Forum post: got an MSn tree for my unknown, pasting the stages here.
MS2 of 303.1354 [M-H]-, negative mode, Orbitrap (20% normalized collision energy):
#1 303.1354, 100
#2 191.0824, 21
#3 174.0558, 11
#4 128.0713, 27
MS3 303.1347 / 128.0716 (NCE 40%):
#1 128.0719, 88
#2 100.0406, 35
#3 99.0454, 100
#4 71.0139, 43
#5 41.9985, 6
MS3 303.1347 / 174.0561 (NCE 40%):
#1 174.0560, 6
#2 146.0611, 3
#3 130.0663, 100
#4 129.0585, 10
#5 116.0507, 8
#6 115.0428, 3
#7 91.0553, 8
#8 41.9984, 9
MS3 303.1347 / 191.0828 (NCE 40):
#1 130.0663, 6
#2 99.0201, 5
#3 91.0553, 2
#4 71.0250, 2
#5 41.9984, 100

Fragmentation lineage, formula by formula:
C16H19N2O4-, minus C10H9NO2 gives C6H10NO2-
C16H19N2O4-, minus C6H11NO2 gives C10H8NO2-
C16H19N2O4-, minus C6H8O2 gives C10H11N2O2-
FORMULA	C16H20N2O4
SMILES	Cc1cccc(C(=O)NCC(=O)NCC2(C(=O)O)CCC2)c1
